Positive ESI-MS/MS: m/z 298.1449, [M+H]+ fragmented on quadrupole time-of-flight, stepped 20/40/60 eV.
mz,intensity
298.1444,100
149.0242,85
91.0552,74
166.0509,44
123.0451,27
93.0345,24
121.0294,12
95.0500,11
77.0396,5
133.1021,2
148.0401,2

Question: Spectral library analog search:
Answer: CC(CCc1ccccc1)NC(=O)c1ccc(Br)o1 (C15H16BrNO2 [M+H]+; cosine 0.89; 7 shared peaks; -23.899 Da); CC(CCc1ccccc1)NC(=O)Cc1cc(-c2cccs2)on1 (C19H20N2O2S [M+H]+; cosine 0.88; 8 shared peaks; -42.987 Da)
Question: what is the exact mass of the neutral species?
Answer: 297.1365
Question: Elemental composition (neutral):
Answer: C18H19NO3
Question: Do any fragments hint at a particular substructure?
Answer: 91.0552 = benzyl/tropylium; 77.0396 = phenyl
Question: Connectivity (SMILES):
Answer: c1cc(C(=O)NC(C)CCc2ccccc2)cc2c1OCO2
